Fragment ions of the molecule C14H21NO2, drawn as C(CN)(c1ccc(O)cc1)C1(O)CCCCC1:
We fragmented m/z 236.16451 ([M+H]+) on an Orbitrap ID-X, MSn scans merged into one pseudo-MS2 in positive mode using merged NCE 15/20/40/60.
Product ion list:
LARGE, > 30 %: 201.12748 [C14H17O+], 133.06473 [C9H9O+], 107.04907 [C7H7O+], 105.06981 [C8H9+], 218.15420 [C14H20NO+], 159.08041 [C11H11O+], 79.05416 [C6H7+], 95.04908 [C6H7O+] | MEDIUM, 5–30 %: 51.02294 [C4H3+], 77.03852 [C6H5+], 145.06479 [C10H9O+], 103.05417 [C8H7+]
